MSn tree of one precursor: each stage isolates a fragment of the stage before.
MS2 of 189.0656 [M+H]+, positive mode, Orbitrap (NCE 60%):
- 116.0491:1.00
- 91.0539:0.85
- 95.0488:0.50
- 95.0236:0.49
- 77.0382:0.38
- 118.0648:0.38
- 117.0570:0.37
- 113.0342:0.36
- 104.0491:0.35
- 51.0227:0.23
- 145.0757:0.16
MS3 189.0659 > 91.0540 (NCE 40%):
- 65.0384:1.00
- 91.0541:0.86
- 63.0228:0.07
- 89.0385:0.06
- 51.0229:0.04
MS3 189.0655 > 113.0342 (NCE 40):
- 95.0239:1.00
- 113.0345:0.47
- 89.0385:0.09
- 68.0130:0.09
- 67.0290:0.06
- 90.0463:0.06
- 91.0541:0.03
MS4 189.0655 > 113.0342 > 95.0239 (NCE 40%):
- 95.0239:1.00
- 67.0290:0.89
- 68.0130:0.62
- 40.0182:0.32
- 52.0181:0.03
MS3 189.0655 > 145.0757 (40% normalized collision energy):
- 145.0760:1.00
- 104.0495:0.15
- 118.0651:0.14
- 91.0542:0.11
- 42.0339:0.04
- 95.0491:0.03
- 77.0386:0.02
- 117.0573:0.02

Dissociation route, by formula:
C10H9N2O2+ -(C6H4)-> C4H5N2O2+ -(H2O)-> C4H3N2O+
C10H9N2O2+ -(CO2)-> C9H9N2+
- what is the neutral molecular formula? C10H8N2O2
- Putative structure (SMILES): O=C(O)c1cncn1-c1ccccc1
